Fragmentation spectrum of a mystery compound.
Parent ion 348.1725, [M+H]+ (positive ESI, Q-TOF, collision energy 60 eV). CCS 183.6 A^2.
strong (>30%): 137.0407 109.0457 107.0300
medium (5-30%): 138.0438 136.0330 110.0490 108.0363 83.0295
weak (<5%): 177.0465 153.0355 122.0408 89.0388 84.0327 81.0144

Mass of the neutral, [M+H]+ basis: 348.1725 - 1.0073 = 347.1652 Da
52 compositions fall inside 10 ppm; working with C18H22FN3O3 (+2.0 ppm; RDBE 9).
Annotated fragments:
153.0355 C8H6FO2+, loss of C10H17N3O
137.0407 C8H6FO+, loss of C10H17N3O2
109.0457 C7H6F+, loss of C11H17N3O3; fluorobenzyl
107.0300 C7H4F+, loss of C11H19N3O3
89.0388 C7H5+, loss of C11H18FN3O3
Correct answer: Cc1nc(C2CCCN2C(=O)c2ccc(F)c(COC(C)C)c2)no1 with formula C18H22FN3O3
